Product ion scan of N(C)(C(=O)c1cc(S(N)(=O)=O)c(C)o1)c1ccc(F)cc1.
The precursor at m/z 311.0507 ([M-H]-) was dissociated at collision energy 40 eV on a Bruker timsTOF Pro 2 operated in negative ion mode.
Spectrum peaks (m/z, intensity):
strong (>30%): 79.9807 [H2NO2S-] 107.0139 [C6H3O2-] 124.0559 [C7H7FN-]
medium (5-30%): 175.0528 232.0781 [C13H11FNO2-]
